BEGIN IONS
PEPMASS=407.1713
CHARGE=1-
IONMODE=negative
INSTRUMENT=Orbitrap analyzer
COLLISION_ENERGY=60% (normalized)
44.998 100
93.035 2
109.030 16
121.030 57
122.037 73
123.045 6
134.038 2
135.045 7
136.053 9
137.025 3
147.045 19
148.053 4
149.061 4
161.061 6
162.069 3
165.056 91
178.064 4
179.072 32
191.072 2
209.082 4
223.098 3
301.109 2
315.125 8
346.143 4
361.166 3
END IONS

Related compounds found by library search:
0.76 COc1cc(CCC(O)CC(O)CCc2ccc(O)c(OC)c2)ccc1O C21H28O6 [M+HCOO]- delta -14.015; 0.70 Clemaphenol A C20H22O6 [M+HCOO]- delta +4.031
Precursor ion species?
[M+HCOO]-
Possible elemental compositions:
C11H28FN4O6P (+0.1 ppm), C20H26O6 (+0.4 ppm), C21H30OS2 (-2.0 ppm), C21H27FO2S (+4.2 ppm); 34 CHNOPSFCl formulas within 5 ppm
Proposed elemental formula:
C20H26O6
What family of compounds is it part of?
Lignans, neolignans and related compounds / Dibenzylbutane lignans
Structural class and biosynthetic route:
Shikimates and Phenylpropanoids / Lignans / Dibenzylbutane lignans
Proposed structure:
COc1cc(CC(CO)C(CO)Cc2ccc(O)c(OC)c2)ccc1O
Record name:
Secoisolariciresinol
